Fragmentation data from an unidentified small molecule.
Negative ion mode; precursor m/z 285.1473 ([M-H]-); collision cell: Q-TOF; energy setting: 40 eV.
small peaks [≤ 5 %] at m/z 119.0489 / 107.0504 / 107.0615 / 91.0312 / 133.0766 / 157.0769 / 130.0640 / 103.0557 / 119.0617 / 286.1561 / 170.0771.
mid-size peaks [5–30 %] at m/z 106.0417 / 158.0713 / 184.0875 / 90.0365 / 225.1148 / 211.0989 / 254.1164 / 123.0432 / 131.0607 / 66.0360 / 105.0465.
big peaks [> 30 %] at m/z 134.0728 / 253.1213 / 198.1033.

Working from [M-H]-: M = 285.1473 + 1.0073 = 286.1546 Da.
The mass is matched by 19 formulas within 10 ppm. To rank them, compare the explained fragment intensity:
C14H18N6O +1.3 ppm, 96%
C13H22N2O5 +6.0 ppm, 92%
C11H19FN6O2 -2.7 ppm, 89%
C18H22O3 -8.1 ppm, 75%
C12H23N4O2P -4.5 ppm, 68%
Fragment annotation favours C14H18N6O, with a +1.3 ppm error and RDBE of 9.
Product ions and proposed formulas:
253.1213 C13H13N6-, loss of methanol (CH4O)
198.1033 C12H12N3-, loss of C2H5N3O
158.0713 C9H8N3-, loss of C5H9N3O
134.0728 C7H8N3-, loss of C7H9N3O
106.0417 C5H4N3-, loss of C9H13N3O
Result: 2-cyclopropyl-4-[(3S,4S)-3-methoxy-4-(1H-1,2,3-triazol-4-yl)pyrrolidin-1-yl]pyrimidine | C14H18N6O | COC1CN(c2ccnc(C3CC3)n2)CC1c1c[nH]nn1
